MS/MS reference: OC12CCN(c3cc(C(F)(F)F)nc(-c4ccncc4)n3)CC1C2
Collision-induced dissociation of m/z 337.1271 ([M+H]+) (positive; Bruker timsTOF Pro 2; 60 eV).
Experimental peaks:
# strong [30-100%]
105.0452, 213.0521, 226.0595 [C10H7F3N3+], 253.0705 [C11H8F3N4+]
# medium [5-30%]
79.0418, 131.0608, 149.0327 [C5H4F3N2+], 206.0541, 224.0441 [C10H5F3N3+], 240.0632, 241.0698 [C10H8F3N4+], 267.0853 [C12H10F3N4+]
Collision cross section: 183.3
